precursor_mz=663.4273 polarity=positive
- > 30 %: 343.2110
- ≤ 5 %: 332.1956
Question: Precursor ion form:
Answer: [2M+Na]+
Question: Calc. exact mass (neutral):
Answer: 320.2212
Question: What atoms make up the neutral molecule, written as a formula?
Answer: C17H28N4O2
Question: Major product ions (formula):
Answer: 343.2110 C17H28N4NaO2+
Question: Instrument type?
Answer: Bruker timsTOF Pro 2
Question: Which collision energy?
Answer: 20 eV
Question: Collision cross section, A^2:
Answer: 243.4
